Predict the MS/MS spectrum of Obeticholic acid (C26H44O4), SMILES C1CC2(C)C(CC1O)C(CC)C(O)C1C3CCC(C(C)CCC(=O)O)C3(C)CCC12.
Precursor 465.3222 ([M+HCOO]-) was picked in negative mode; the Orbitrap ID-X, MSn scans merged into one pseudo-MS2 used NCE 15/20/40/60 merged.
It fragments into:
465.3233:5 437.3268:3 419.3158:100 401.3046:3 44.9977:18
